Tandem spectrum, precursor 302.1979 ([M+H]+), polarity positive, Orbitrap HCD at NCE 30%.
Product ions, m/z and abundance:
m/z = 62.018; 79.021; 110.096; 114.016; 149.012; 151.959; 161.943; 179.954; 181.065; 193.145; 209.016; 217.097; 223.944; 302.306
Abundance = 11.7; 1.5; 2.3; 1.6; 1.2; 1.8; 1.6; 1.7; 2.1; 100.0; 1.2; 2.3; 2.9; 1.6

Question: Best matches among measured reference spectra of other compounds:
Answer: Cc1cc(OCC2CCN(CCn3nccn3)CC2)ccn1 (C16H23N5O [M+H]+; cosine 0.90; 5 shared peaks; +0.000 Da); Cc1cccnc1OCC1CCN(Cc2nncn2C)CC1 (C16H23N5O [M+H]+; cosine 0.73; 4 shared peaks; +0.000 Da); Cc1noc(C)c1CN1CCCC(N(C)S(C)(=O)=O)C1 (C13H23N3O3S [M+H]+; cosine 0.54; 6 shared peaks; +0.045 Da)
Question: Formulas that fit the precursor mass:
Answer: C16H23N5O (+1.2 ppm), C13H24FN5O2 (-2.6 ppm), C16H31NS2 (+2.8 ppm), C14H28N3O2P (-4.3 ppm), C15H28ClN3O (-4.9 ppm); 6 CHNOPSFCl formulas within 5 ppm
Question: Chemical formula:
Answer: C16H23N5O
Question: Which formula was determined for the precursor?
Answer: C16H24N5O+
Question: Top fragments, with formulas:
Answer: 193.145 C10H17N4+
Question: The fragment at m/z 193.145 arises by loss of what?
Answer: C6H7NO
Question: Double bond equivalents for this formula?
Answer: 8
